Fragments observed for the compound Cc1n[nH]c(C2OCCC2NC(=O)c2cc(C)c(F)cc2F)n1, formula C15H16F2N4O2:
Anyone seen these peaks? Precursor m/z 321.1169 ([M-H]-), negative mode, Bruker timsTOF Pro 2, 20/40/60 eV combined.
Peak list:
mz,intensity,formula
107.0300,39,C7H4F-
110.0365,4,C4H4N3O-
127.0371,6,C7H5F2-
193.0719,44,C8H9N4O2-
301.1098,5,C15H14FN4O2-
321.1162,100,C15H15F2N4O2-
Ion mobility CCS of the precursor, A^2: 178.2
